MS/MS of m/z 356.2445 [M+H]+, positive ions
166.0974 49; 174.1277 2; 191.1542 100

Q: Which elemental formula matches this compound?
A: C20H29N5O
Q: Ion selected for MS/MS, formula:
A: C20H30N5O+
Q: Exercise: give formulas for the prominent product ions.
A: 191.1542 C12H19N2+, 166.0974 C8H12N3O+
Q: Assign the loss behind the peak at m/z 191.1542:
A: C8H11N3O
Q: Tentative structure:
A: CCCc1cc(NC(=O)N2Cc3ccccc3N(C)CC2CC)n(C)n1
Q: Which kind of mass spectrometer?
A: Orbitrap ID-X
Q: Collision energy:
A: NCE 15
